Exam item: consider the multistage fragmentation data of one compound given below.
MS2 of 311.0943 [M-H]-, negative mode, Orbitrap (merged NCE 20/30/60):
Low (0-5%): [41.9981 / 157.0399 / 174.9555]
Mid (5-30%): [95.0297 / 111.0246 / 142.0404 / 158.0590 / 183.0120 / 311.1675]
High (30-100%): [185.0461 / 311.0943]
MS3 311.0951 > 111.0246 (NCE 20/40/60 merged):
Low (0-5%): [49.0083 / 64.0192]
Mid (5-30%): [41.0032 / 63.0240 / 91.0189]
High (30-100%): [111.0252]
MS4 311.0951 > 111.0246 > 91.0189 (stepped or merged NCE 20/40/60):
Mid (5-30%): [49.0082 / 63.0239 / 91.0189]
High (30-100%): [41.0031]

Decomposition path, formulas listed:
C16H12FN4O2- -(C10H8N4O)-> C6H4FO- -(FH)-> C6H3O-
1. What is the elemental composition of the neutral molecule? C16H13FN4O2
2. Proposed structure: COc1ccc(F)cc1C(=O)Nc1cccc(-c2ncn[nH]2)c1
